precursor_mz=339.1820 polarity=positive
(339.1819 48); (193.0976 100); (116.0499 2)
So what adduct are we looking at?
[M+H]+
Formulas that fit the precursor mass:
C19H22N4O2 (+1.3 ppm), C9H23FN10OS (-4.1 ppm), C15H18N10 (+9.3 ppm); 39 CHNOPSFCl formulas within 10 ppm
Determine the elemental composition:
C19H22N4O2
Assigned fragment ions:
193.0976 C10H13N2O2+
Lost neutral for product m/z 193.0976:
C9H10N2
Give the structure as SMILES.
CN(Cc1ccc(C#N)cc1)C(=O)C1CCCOC1c1nccn1C
Which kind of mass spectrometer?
Bruker timsTOF Pro 2
CE:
20 eV
Collision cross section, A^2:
178.7
